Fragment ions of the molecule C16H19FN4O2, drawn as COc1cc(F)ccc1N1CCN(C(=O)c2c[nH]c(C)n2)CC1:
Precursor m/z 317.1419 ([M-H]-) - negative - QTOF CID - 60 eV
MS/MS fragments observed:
- Tall, above 30% of base peak: 81.0449 [C4H5N2-]
- Medium, 5-30%: 124.0525, 125.0277, 150.0685, 152.0512 [C8H7FNO-]
- Short, below 5%: 178.0139
CCS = 201.7
